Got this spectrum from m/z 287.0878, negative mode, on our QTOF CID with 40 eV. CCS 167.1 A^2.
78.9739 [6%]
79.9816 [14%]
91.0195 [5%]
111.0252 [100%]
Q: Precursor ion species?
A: [M-H]-
Q: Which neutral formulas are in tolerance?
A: C12H14F6O (+0.7 ppm), C12H17FN2O3S (+2.4 ppm), C20H16S (-7.6 ppm); 43 CHNOPSFCl formulas within 10 ppm
Q: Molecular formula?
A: C12H17FN2O3S
Q: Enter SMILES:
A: NS(=O)(=O)C1CCN(CCOc2ccc(F)cc2)C1
